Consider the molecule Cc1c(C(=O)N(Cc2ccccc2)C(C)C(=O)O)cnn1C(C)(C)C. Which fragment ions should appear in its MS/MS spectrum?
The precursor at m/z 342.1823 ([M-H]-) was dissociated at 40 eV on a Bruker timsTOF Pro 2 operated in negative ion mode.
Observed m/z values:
298.188;15%  270.161;16%  242.129;77%  226.098;73%  225.103;80%  224.117;7%  212.084;8%  201.105;24%  196.065;47%  182.047;7%  178.087;12%  154.065;14%  150.067;100%  138.092;16%  137.109;86%  109.041;23%  108.032;39%  93.010;9%  91.055;40%  81.046;76%
CCS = 189.2
